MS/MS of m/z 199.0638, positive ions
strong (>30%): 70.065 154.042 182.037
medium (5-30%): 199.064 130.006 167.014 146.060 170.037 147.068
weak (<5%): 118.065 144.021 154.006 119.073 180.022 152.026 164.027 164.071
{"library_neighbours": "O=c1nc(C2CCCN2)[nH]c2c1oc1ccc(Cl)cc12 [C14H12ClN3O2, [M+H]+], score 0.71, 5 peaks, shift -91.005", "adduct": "[M+H]+", "candidate_formulas": "C6H14O5S (+1.7 ppm), C5H12FN2O3P (-2.2 ppm), C9H11ClN2O (+2.7 ppm), C6H12ClFN2O2 (-3.1 ppm), C8H11N2O2P (+3.6 ppm)", "formula": "C9H11ClN2O", "fragments": "182.037 C9H9ClNO+; 167.014 C8H6ClNO+; 154.042 C8H9ClN+; 130.006 C5H5ClNO+; 70.065 C4H8N+", "neutral_losses": "H3N (ammonia) to 182.037", "rdbe": "5", "class": "Ethers", "smiles": "Clc1ccc(OCC2CCN2)cn1", "name": "Tebanicline", "instrument": "Orbitrap ID-X", "collision_energy": "NCE 20"}
